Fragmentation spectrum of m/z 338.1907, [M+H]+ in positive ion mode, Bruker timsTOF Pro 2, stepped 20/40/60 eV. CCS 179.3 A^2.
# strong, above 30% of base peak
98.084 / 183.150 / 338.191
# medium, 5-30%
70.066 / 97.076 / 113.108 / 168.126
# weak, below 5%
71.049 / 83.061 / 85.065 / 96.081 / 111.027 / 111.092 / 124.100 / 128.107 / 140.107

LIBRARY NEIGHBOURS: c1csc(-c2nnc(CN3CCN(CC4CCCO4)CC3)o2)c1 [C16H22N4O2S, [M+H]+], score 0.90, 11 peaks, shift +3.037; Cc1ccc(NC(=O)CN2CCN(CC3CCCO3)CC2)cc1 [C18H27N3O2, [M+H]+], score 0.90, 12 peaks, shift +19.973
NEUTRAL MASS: 337.1824
CANDIDATE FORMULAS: C17H24F5N (+1.6 ppm), C17H27N3O2S (+3.0 ppm), C22H27NS (-8.9 ppm), C16H26F3NO3 (-9.1 ppm); 28 CHNOPSFCl formulas within 10 ppm
FORMULA: C17H27N3O2S
PRECURSOR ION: C17H28N3O2S+
SMILES: O=C(CN1CCN(CC2CCCO2)CC1)NCCc1ccsc1
